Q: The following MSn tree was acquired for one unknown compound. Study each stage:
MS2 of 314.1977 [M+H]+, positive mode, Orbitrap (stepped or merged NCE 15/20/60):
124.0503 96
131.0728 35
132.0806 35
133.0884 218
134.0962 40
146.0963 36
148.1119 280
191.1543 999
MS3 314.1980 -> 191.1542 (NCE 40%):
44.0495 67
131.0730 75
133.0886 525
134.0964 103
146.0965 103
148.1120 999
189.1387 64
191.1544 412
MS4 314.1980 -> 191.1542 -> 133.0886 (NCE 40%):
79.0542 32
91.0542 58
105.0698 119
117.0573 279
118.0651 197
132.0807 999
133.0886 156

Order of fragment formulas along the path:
C17H24N5O+ -(C5H5N3O)-> C12H19N2+ -(C3H8N)-> C9H11N+
1. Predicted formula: C17H23N5O
2. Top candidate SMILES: Cc1cccc(N2CCN(C(=O)Nc3cnn(C)c3)CC2)c1C
